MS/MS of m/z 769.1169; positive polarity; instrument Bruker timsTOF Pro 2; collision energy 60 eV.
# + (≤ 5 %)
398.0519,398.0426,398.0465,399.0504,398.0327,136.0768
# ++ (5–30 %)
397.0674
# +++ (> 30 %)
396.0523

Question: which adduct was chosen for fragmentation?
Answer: [2M+Na]+
Question: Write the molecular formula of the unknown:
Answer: C16H12FN5O3S
Question: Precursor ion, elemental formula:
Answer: C32H24F2N10NaO6S2+
Question: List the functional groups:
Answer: amide, sulfonamide, benzene ring, aryl fluoride
Question: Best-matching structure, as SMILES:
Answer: O=C(NCc1ccccc1F)c1nc2n(n1)-c1ccccc1S(=O)(=O)N2
